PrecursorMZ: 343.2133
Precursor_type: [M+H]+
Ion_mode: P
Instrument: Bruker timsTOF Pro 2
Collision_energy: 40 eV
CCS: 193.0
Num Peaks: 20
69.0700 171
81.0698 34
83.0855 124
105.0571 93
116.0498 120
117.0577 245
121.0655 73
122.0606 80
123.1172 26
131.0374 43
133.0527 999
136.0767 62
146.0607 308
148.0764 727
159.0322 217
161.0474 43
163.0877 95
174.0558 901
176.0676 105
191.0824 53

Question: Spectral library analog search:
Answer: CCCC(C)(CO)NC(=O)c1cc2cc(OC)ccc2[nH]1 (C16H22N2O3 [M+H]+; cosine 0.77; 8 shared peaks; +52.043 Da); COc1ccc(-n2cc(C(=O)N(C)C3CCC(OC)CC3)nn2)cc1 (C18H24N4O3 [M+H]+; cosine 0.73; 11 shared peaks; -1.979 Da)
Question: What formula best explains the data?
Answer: C19H26N4O2
Question: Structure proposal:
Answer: COc1ccc(-n2cc(C(=O)NC3CCC(C)(C)CC3C)nn2)cc1
